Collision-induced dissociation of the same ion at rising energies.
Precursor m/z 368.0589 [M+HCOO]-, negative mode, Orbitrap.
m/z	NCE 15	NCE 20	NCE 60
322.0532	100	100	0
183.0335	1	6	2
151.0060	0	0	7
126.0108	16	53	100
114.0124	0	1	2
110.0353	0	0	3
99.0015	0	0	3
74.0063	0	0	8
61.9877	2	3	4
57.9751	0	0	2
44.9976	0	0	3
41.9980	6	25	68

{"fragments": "322.0532 C13H13ClN5OS-, 41.9980 CNO-", "formula": "C13H14ClN5OS", "name": "1-(3-Chlorophenyl)-3-[1-(5-methyl-1,3,4-thiadiazol-2-yl)azetidin-3-yl]urea", "smiles": "c1(NC(=O)NC2CN(c3nnc(C)s3)C2)cccc(Cl)c1"}
